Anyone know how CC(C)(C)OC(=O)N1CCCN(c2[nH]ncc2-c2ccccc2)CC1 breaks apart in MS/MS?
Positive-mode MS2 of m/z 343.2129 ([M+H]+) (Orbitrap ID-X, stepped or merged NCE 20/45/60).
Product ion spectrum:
-----
44.049, 10 C2H6N+
58.065, 4 C3H8N+
70.065, 4 C4H8N+
72.080, 49 C4H10N+
91.054, 4
108.081, 4 C7H10N+
135.091, 7 C8H11N2+
163.087, 11 C9H11N2O+
181.097, 56 C9H13N2O2+
181.133, 15 C10H17N2O+
186.103, 4 C11H12N3+
243.162, 12
287.152, 5
343.213, 100 C19H27N4O2+
-----
